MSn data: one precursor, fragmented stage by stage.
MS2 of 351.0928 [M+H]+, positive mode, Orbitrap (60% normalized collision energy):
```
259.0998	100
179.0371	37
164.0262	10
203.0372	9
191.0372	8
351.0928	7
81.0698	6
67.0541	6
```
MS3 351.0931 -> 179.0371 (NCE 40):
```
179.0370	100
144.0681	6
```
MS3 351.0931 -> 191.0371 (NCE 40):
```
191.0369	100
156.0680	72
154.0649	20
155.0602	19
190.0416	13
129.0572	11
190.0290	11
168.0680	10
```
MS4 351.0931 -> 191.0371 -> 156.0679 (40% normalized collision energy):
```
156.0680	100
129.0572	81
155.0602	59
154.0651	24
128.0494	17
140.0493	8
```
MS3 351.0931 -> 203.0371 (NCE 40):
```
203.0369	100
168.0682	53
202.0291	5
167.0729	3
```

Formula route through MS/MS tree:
C17H20ClN2O2S+ -(C8H12O2S)-> C9H8ClN2+
C17H20ClN2O2S+ -(C7H12O2S)-> C10H8ClN2+ -(Cl)-> C10H8N2+
C17H20ClN2O2S+ -(C6H12O2S)-> C11H8ClN2+
State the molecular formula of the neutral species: C17H19ClN2O2S. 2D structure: O=S1(=O)CCC2(CCCN(c3ccnc4cc(Cl)ccc34)C2)C1. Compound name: 7-(7-chloroquinolin-4-yl)-2lambda6-thia-7-azaspiro[4.5]decane-2,2-dione.
